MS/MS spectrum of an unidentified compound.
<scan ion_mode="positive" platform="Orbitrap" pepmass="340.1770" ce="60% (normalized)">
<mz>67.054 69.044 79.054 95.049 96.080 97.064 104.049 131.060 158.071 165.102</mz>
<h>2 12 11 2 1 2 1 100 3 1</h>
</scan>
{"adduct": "[M+H]+", "neutral_mass": "339.1695", "precursor_ion": "C18H22N5O2+", "formula": "C18H21N5O2", "rdbe": "11", "smiles": "O=C(Cc1c[nH]c2cccnc12)NC1CC(Cn2cccn2)CC1O"}
